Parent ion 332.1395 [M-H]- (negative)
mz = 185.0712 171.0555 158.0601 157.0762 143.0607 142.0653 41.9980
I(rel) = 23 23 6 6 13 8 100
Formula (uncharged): C20H19N3O2
Any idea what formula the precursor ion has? C20H18N3O2-
Indicative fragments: 41.9980 = cyanate
SMILES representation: CC(NC(=O)Cn1cnc(-c2ccccc2)cc1=O)c1ccccc1
Instrument: Orbitrap ID-X
Which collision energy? 60% (normalized)
